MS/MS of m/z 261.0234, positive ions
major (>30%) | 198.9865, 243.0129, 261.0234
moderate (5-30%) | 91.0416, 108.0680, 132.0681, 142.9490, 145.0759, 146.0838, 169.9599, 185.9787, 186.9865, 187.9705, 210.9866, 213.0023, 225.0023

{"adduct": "[M+H]+", "formula": "C9H13BrN2O2", "precursor_ion": "C9H14BrN2O2+", "neutral_losses": "H2O (water) to 243.0129; H4O2 (two waters) to 225.0023", "smiles": "Cc1nc(NC(CO)CO)ccc1Br", "instrument": "Orbitrap ID-X, MSn scans merged into one pseudo-MS2", "collision_energy": "merged NCE 20/30/40/60"}
